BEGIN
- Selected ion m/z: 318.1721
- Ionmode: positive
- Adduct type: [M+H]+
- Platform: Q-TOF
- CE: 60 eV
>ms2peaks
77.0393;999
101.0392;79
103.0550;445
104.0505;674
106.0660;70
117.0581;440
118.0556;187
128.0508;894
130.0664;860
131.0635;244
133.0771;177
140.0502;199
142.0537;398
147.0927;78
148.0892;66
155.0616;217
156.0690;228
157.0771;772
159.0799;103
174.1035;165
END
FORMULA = C19H19N5
SMILES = c1c(C)nc(N(C)Cc2cnn(-c3ccccc3)c2)c(C#N)c1C
